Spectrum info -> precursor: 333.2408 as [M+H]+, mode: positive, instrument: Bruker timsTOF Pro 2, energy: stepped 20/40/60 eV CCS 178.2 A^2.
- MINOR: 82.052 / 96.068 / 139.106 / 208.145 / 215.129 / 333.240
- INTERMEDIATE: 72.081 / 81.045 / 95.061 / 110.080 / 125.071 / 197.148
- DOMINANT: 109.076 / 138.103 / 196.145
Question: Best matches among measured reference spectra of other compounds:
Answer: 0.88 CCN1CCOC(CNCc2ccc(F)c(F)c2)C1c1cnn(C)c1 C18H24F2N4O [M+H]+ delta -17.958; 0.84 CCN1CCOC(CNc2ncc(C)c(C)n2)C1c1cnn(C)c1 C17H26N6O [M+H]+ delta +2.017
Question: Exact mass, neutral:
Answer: 332.2325
Question: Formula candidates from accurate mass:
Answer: C19H31F3O (+2.5 ppm), C17H28N6O (+3.2 ppm), C18H33FO4 (-8.3 ppm), C19H37ClS (+9.3 ppm); 14 CHNOPSFCl formulas within 10 ppm
Question: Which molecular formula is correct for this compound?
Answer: C17H28N6O
Question: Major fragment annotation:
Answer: 196.145 C10H18N3O+, 138.103 C7H12N3+, 125.071 C6H9N2O+, 109.076 C6H9N2+, 81.045 C4H5N2+
Question: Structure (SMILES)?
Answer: N1(CC)CCOC(CNCc2ccnn2CC)C1c1cnn(C)c1
